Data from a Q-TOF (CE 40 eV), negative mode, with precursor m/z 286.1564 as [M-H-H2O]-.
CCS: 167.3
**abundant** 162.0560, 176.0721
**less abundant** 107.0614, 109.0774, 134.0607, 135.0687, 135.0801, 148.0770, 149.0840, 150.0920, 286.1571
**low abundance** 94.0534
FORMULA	C16H23N3O3
SMILES	CCOc1nc(C)ccc1C(=O)N1CC2OCCN(C)C2C1
